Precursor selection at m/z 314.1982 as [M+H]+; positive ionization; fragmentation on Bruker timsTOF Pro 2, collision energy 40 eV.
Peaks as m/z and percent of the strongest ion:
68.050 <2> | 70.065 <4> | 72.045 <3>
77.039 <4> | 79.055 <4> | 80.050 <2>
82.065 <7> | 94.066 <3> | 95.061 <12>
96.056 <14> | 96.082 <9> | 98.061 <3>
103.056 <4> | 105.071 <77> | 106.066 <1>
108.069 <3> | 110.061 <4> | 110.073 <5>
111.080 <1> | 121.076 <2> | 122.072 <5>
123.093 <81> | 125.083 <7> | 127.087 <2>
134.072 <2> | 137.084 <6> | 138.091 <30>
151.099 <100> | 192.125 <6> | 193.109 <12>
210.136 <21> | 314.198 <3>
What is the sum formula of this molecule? C17H23N5O. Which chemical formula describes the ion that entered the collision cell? C17H24N5O+. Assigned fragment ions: 210.136 C9H16N5O+; 193.109 C9H13N4O+; 151.099 C7H11N4+; 138.091 C8H12NO+; 123.093 C7H11N2+; 105.071 C8H9+; 96.056 C4H6N3+; 95.061 C5H7N2+. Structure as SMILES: C1CN(CCC(=O)NC(C)c2ccccc2)Cc2nnc(C)n21.
